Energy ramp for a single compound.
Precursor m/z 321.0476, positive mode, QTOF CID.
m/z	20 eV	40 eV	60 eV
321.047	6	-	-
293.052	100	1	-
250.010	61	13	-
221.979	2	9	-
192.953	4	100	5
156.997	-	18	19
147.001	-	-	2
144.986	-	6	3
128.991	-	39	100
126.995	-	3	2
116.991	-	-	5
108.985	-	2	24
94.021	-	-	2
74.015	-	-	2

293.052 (C11H15ClFN2O2S+) is most intense at low collision energy but is overtaken by 128.991 (C6H3ClF+) at high collision energy.
What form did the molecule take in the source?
[M+H]+
Label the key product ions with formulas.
293.052 C11H15ClFN2O2S+, 250.010 C9H10ClFNO2S+, 192.953 C6H3ClFO2S+, 128.991 C6H3ClF+
Which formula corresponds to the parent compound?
C12H14ClFN2O3S
Elucidated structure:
CC1C(=O)NCCCN1S(=O)(=O)c1cc(Cl)ccc1F
